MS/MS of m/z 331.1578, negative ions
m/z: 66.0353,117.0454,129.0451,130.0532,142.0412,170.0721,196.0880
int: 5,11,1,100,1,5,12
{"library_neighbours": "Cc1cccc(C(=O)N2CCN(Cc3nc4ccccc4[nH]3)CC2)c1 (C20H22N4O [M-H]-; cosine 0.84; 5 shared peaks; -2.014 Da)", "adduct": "[M-H]-", "neutral_mass": "332.1649", "formula": "C17H21FN4O2", "fragments": "196.0880 C12H10N3-; 170.0721 C10H8N3-; 130.0532 C8H6N2-; 117.0454 C7H5N2-; 66.0353 C4H4N-", "rdbe": "9", "smiles": "O=C(C1CC(F)CN1Cc1ccc2cn[nH]c2c1)N1CCOCC1", "name": "6-{[(2S,4R)-4-fluoro-2-(morpholine-4-carbonyl)pyrrolidin-1-yl]methyl}-1H-indazole", "instrument": "Bruker timsTOF Pro 2", "collision_energy": "60 eV", "ccs": "174.9"}
